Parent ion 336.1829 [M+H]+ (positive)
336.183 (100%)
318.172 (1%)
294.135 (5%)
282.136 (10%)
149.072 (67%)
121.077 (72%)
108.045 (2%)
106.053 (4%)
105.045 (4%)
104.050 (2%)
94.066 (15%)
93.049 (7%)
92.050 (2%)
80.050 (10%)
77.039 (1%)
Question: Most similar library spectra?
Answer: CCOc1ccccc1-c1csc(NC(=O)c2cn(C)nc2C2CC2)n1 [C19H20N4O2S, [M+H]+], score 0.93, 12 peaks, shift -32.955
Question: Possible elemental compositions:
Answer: C16H30FNOS2 (+1.0 ppm), C19H21N5O (+3.0 ppm), C16H25N5OS (-7.0 ppm); 25 CHNOPSFCl formulas within 10 ppm
Question: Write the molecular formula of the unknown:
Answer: C19H21N5O
Question: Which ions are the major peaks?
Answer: 294.135 C16H16N5O+, 282.136 C15H16N5O+, 149.072 C8H9N2O+, 121.077 C7H9N2+, 106.053 C6H6N2+, 105.045 C6H5N2+
Question: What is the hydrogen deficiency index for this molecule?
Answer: 12
Question: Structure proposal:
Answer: Cn1cc(C(=O)Nc2nc3ccccc3n2CC2CC2)c(C2CC2)n1
Question: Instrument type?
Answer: Bruker timsTOF Pro 2
Question: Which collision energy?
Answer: 20/40/60 eV combined
Question: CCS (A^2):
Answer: 180.0
